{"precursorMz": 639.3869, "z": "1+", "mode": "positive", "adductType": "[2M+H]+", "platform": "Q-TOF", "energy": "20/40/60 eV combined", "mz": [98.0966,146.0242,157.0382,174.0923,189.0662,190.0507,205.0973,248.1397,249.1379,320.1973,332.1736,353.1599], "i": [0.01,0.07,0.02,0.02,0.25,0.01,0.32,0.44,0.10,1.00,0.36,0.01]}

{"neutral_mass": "319.1896", "formula": "C17H25N3O3", "precursor_ion": "C34H51N6O6+", "fragments": "320.1973 C17H26N3O3+; 248.1397 C13H18N3O2+; 205.0973 C11H13N2O2+; 189.0662 C10H9N2O2+; 146.0242 C8H4NO2+", "rdbe": "7", "smiles": "CC(C)NC(=O)Nc1cccc(C(=O)N2CCOCC2(C)C)c1"}
